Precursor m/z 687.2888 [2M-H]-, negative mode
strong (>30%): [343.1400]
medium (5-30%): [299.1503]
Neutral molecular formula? C17H20N4O4. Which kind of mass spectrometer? Bruker timsTOF Pro 2. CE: 40 eV. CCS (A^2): 265.3.
